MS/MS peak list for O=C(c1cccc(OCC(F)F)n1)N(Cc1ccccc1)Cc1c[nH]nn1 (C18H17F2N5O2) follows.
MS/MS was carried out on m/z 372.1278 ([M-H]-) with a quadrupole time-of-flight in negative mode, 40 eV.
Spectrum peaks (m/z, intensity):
<mass>94.030 104.051 118.030 132.045 138.035 158.042 207.093 227.083 251.082 271.089 291.095</mass>
<intensity>266 321 1000 77 111 133 80 433 93 160 523</intensity>
<label>"C5H4NO-" "C7H6N-" "C7H4NO-" "C8H6NO-" "" "C7H6F2NO-" "C14H11N2-" "C13H11N2O2-" "C15H11N2O2-" "C15H12FN2O2-" "C15H13F2N2O2-"</label>
